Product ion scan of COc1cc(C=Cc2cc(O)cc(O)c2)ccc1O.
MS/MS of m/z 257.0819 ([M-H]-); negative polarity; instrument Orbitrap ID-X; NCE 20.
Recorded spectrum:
Large, above 30% of base peak: 241.0496, 242.0574, 257.0806 | Medium, 5-30%: 224.0470
